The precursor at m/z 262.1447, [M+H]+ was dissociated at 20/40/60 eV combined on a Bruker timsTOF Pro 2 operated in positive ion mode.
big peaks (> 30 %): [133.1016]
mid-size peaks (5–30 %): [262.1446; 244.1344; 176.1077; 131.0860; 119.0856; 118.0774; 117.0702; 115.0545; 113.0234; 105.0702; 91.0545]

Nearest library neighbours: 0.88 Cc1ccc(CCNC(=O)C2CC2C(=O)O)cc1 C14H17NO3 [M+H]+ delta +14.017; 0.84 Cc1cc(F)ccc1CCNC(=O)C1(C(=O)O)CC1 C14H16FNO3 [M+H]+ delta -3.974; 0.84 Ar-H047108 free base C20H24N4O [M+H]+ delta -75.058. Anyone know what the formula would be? C15H19NO3. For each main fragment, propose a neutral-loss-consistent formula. 244.1344 C15H18NO2+; 176.1077 C11H14NO+; 133.1016 C10H13+; 105.0702 C8H9+; 91.0545 C7H7+. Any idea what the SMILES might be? C(=O)(O)C1(C(=O)NCCc2ccc(C)cc2C)CC1.
